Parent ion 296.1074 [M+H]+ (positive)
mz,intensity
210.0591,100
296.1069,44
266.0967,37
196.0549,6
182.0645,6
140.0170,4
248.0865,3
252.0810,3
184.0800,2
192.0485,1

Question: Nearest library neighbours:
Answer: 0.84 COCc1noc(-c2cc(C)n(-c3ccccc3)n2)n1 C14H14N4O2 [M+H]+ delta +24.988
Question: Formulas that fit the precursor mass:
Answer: C10H15F6NO2 (-1.9 ppm), C11H22NO4PS (-2.0 ppm), C13H17N3O3S (+3.6 ppm), C15H18ClNO3 (+8.8 ppm); 36 CHNOPSFCl formulas within 10 ppm
Question: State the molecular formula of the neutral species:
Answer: C13H17N3O3S
Question: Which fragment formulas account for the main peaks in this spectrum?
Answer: 266.0967 C12H16N3O2S+; 196.0549 C8H10N3OS+; 182.0645 C9H12NOS+
Question: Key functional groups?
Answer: methoxy; thiazole
Question: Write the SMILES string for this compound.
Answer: COCc1noc(-c2sc(C3CCCOC3)nc2C)n1
Question: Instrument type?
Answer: Bruker timsTOF Pro 2
Question: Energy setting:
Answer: 20 eV
Question: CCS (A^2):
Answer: 170.6
